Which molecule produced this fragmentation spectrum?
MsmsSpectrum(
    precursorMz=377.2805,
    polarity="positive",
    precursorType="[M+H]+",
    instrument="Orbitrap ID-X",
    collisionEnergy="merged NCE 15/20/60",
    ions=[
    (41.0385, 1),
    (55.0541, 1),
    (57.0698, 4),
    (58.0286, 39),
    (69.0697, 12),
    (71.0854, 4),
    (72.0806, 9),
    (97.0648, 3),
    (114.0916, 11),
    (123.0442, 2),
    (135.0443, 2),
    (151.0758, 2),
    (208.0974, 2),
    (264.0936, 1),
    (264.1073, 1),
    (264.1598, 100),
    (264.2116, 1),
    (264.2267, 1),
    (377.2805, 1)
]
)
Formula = C22H36N2O3
Smiles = CCOc1cc(CNC2CCC(C)CC2)ccc1OCC(=O)NC(C)(C)C
